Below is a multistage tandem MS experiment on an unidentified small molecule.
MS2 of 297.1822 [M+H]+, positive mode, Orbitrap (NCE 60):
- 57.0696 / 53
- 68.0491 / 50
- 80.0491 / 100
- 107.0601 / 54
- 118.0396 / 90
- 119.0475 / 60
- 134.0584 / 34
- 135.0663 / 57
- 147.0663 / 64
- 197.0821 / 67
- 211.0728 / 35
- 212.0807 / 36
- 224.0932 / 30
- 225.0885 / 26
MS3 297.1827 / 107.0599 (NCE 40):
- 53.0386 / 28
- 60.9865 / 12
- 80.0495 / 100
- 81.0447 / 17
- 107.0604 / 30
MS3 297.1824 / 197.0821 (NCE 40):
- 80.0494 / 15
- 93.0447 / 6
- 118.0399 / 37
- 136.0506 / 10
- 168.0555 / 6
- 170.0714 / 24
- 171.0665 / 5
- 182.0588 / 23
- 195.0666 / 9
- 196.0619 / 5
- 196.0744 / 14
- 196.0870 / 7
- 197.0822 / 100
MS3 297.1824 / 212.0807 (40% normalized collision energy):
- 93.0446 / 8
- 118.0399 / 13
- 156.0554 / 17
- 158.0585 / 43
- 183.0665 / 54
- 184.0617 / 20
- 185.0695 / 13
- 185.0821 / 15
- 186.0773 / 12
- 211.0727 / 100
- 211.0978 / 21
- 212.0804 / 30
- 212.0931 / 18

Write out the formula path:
C16H21N6+, minus C10H14N4 gives C6H7N2+
C16H21N6+, minus C6H13 gives C10H8N6+
formula	C16H20N6
smiles	CC(C)Cn1ncc(Nc2ncnc3[nH]ccc23)c1C1CC1
